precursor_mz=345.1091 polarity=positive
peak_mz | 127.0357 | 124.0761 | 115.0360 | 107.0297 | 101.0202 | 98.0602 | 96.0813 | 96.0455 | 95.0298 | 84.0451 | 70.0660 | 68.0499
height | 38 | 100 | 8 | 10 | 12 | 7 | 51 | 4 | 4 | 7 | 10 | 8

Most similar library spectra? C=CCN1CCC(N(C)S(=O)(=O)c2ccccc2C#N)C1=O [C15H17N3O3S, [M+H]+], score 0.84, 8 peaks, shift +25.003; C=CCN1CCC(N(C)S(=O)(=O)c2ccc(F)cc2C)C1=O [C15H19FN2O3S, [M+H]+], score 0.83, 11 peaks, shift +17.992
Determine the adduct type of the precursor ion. [M+H]+
Theoretical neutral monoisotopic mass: 344.1006
Possible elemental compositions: C12H17ClF4N4O (-2.6 ppm), C15H18F2N2O3S (+3.5 ppm), C17H25ClOS2 (-5.0 ppm), C17H19ClF2O3 (+8.0 ppm); 91 CHNOPSFCl formulas within 10 ppm
Q: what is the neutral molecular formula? C15H18F2N2O3S
Peak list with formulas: 127.0357 C7H5F2+, 124.0761 C7H10NO+, 107.0297 C7H4F+, 96.0813 C6H10N+, 70.0660 C4H8N+
Which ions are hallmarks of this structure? 70.0660 = pyrrolinium (proline/pyrrolidine immonium)
Putative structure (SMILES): C=CCN1CCC(N(C)S(=O)(=O)c2cc(F)c(C)cc2F)C1=O
Instrument: Bruker timsTOF Pro 2
CE: 60 eV
CCS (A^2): 172.4
